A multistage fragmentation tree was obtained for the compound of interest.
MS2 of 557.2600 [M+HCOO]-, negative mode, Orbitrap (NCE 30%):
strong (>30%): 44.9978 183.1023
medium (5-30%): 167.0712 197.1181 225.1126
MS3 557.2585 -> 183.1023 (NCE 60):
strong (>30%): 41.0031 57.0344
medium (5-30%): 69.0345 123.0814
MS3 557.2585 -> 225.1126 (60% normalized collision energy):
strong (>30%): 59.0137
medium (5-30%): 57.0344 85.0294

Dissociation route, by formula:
C27H41O12- -(C17H26O9)-> C10H15O3-
C27H41O12- -(C15H24O8)-> C12H17O4-
1. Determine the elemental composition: C26H40O10
2. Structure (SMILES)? CC(C)(O)C1CC=C(C(=O)OCC2OC(OC(=O)C3=CCC(C(C)(C)O)CC3)C(O)C(O)C2O)CC1
3. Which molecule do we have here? Cuniloside B
4. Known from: Eucalyptus globulus, Eucalyptus polybractea, Eucalyptus froggattii and 2 more
